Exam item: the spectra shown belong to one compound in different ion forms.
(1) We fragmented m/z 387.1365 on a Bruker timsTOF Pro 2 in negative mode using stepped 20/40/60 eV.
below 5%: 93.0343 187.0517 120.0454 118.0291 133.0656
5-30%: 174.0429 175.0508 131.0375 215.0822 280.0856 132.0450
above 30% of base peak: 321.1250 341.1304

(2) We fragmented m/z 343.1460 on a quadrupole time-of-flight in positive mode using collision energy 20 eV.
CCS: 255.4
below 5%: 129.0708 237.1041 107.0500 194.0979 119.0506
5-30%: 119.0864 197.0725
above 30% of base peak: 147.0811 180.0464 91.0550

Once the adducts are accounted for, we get 342.1383 from 387.1365 as [M+HCOO]-, 342.1387 from 343.1460 as [M+H]+.
formula: C19H19FN2O3
fragments: from the [M+H]+ precursor, 197.0725 C9H10FN2O2+, 180.0464 C9H7FNO2+
smiles: C=CCOc1ccccc1CNC(=O)c1ccc(F)c(NC(C)=O)c1
